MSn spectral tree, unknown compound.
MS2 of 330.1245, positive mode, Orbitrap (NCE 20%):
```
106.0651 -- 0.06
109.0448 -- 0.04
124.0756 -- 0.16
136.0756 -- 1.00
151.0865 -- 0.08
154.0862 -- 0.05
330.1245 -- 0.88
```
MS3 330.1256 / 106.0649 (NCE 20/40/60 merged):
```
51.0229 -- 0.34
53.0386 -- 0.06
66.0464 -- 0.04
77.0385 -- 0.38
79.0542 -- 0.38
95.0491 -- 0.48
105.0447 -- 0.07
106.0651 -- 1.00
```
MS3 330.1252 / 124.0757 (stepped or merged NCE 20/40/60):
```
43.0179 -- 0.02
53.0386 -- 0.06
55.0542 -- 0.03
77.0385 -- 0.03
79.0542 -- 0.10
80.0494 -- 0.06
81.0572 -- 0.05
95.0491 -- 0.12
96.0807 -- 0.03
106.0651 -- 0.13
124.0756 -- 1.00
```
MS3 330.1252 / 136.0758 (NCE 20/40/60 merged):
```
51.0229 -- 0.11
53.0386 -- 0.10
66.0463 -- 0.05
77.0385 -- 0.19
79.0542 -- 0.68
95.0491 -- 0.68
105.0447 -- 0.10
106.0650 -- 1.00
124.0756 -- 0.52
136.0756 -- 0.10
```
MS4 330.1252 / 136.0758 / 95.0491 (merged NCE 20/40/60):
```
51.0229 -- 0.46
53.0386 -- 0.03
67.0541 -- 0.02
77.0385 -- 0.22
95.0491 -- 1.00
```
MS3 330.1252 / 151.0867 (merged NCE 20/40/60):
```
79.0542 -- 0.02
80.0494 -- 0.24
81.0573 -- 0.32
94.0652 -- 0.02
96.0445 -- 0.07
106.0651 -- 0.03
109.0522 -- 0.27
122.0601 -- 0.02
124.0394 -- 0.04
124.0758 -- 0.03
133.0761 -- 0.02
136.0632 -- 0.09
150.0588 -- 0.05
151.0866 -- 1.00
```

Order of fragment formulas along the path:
C17H17FN3O3+, minus C10H9FN2O3 gives C7H8N+
C17H17FN3O3+, minus C10H7FN2O2 gives C7H10NO+
C17H17FN3O3+, minus C9H7FN2O2 gives C8H10NO+, minus C2H3N gives C6H7O+
{"adduct": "[M+H]+", "formula": "C17H16FN3O3", "smiles": "COc1ccc(C)nc1Cn1c(Cc2ccc(F)cc2)noc1=O"}
